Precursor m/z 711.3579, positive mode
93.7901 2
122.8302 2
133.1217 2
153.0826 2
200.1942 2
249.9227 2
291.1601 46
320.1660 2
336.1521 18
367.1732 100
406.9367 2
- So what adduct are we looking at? [2M+Na]+
- Anyone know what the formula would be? C18H24N4O3
- Assign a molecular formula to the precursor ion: C36H48N8NaO6+
- Enter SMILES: CCC(CC)n1ncc(C(=O)NC(C(=O)OC)c2ccccn2)c1C
- Instrument: Bruker timsTOF Pro 2
- CE: 60 eV
- Collision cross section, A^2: 274.1
